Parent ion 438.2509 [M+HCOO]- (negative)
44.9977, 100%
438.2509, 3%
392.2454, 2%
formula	C23H31N5O
smiles	Cc1ccc2c(c1)C(NC(=O)NC1CCN(c3cc(C)nc(C)n3)CC1)CCC2
instrument	Orbitrap ID-X, MSn scans merged into one pseudo-MS2
collision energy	stepped or merged NCE 15/20/40/60
